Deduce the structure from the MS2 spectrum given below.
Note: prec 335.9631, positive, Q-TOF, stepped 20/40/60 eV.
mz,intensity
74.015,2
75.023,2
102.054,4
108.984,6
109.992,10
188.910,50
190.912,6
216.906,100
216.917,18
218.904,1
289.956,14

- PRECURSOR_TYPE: [M+H]+
- Assigned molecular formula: C11H11BrClNO4
- Compound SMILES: CC(O)(CNC(=O)c1ccc(Br)cc1Cl)C(=O)O
